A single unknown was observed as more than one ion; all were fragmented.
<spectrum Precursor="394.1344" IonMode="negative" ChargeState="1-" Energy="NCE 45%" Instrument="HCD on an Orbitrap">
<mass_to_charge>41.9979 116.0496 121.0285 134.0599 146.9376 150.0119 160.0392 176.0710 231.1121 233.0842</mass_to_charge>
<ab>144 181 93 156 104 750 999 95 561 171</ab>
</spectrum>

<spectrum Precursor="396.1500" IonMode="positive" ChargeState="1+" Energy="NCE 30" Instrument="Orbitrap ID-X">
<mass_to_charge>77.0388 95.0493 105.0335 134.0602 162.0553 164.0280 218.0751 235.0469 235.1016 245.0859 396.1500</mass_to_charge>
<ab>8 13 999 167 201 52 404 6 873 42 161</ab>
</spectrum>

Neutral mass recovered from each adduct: 395.1417 from 394.1344 as [M-H]-; 395.1427 from 396.1500 as [M+H]+.
Question: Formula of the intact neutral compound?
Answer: C20H21N5O2S
Question: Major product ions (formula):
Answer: from the [M-H]- precursor, 176.0710 C10H10NO2-; 41.9979 CNO-
Question: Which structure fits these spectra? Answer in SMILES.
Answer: O=C(CNC(=O)c1ccccc1)NC1CCN(c2nc3cccnc3s2)CC1
